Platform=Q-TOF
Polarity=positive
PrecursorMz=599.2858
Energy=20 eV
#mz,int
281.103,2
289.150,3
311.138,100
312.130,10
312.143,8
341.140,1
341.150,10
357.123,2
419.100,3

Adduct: [2M+Na]+
Formula: C16H20N2O3
Precursor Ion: C32H40N4NaO6+
